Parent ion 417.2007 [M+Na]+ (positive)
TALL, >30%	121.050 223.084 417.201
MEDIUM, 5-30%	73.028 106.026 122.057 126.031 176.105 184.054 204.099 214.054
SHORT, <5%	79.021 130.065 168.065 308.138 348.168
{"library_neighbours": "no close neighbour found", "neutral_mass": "394.2117", "candidate_formulas": "C21H26N6O2 (-0.6 ppm), C20H30N2O6 (+2.8 ppm), C19H39O2PS2 (-3.6 ppm), C23H35ClOS (+4.5 ppm), C21H28F6 (+5.0 ppm); 38 CHNOPSFCl formulas within 5 ppm", "formula": "C21H26N6O2", "smiles": "c1ccccc1C1=NN(C(=O)CCC(=O)N2CCCC(Cn3ccnn3)C2)CC1", "instrument": "Orbitrap ID-X, MSn scans merged into one pseudo-MS2", "collision_energy": "stepped or merged NCE 20/40/45/60"}
